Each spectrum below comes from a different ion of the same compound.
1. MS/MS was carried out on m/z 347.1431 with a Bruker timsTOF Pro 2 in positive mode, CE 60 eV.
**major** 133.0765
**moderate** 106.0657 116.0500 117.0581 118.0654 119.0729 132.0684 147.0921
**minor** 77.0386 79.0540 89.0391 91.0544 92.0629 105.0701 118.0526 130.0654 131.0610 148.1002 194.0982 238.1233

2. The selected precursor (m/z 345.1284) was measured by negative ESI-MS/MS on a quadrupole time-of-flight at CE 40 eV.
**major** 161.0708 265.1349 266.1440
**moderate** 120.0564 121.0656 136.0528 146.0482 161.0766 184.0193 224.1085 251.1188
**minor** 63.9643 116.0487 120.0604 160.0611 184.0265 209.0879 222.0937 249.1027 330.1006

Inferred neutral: 346.1358 from 347.1431 as [M+H]+, 346.1357 from 345.1284 as [M-H]-
FORMULA: C18H22N2O3S
FRAGMENTS: from the [M+H]+ precursor, 133.0765 C8H9N2+; 132.0684 C8H8N2+; 119.0729 C8H9N+; 118.0654 C8H8N+; 106.0657 C7H8N+
SMILES: COc1c(C)cc(S(=O)(=O)Nc2cccc3c2CN(C)C3)cc1C
NAME: 4-methoxy-3,5-dimethyl-N-(2-methyl-2,3-dihydro-1H-isoindol-4-yl)benzene-1-sulfonamide
